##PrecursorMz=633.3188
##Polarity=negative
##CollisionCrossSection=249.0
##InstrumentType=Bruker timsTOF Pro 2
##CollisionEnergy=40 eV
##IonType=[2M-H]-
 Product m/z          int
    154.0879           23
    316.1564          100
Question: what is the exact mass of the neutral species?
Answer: 317.1627
Question: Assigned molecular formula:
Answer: C18H23NO4
Question: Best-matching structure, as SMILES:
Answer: Cc1ccccc1C(CC(=O)O)NC(=O)C1CC12CCOCC2
Question: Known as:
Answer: 3-(2-methylphenyl)-3-({6-oxaspiro[2.5]octan-1-yl}formamido)propanoic acid
